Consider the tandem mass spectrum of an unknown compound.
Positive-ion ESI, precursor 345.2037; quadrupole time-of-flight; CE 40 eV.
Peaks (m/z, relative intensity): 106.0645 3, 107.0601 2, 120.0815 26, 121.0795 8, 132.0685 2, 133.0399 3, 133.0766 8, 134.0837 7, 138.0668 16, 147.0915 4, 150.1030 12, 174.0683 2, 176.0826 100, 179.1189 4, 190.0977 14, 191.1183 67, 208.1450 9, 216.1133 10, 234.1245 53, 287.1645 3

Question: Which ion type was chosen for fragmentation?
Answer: [M+H]+
Question: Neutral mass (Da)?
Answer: 344.1961
Question: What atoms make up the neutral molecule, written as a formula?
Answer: C17H24N6O2
Question: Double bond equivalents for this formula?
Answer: 9
Question: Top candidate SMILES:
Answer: CCn1cc(NC(=O)NCc2ccc(N3CCOC(C)C3)nc2)cn1
